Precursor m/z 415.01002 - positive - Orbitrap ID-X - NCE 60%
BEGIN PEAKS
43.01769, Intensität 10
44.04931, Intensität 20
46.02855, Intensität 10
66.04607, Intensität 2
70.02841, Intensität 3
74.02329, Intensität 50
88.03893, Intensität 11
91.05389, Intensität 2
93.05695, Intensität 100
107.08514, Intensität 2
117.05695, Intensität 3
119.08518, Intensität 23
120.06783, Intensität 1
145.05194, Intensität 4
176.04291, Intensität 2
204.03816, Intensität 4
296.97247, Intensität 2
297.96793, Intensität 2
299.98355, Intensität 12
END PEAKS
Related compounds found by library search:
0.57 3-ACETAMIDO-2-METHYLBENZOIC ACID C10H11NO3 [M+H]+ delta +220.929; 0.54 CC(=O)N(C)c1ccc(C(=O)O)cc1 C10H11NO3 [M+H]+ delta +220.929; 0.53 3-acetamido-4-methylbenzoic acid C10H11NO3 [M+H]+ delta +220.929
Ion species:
[M+H]+
Suggest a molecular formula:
C16H13BrF2N2O4
Which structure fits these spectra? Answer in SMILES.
NC(CC(=O)Nc1ccc(Oc2cc(F)c(F)cc2Br)cc1)C(=O)O
